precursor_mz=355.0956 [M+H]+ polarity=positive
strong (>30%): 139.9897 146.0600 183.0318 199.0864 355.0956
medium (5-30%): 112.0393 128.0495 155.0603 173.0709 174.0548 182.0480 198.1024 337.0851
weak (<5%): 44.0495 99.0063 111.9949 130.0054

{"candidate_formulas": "C18H15ClN4O2 (-0.1 ppm), C9H17F3N2O9 (-0.8 ppm), C17H19ClO6 (+3.7 ppm); 61 CHNOPSFCl formulas within 5 ppm", "formula": "C18H15ClN4O2", "rdbe": "13", "name": "N-(2-{[(2-chloro-3-pyridinyl)carbonyl]amino}ethyl)-2-quinolinecarboxamide", "smiles": "O=C(NCCNC(=O)c1cccnc1Cl)c1ccc2ccccc2n1", "instrument": "Orbitrap ID-X", "collision_energy": "NCE 20/30/60 merged"}
